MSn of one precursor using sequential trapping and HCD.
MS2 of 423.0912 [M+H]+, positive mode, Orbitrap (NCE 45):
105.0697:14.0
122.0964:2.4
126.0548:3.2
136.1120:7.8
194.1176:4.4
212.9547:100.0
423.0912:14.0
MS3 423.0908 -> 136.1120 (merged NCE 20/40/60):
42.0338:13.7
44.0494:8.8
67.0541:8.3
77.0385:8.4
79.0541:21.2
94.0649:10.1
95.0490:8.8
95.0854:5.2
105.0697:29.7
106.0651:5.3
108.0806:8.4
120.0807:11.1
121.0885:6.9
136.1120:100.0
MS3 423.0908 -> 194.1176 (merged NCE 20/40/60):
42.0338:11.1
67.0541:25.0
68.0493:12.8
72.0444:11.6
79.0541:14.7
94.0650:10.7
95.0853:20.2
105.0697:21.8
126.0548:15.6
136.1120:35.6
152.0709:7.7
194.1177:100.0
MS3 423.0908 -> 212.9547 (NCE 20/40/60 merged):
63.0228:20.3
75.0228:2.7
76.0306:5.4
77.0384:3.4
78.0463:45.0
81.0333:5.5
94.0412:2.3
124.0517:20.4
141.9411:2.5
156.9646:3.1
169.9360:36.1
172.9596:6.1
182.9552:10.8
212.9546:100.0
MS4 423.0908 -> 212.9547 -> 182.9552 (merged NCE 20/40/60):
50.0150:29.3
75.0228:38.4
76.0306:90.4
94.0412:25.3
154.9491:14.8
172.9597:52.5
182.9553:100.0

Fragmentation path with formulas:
C19H24BrN2O4+ -(C10H10BrNO4)-> C9H14N+
C19H24BrN2O4+ -(C8H8BrNO2)-> C11H16NO2+
C19H24BrN2O4+ -(C11H18N2O2)-> C8H6BrO2+
Elemental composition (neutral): C19H23BrN2O4. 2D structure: COc1ccc(Br)c(C(=O)N2C3CCC2CC2(C3)CN(C)C(=O)CO2)c1.
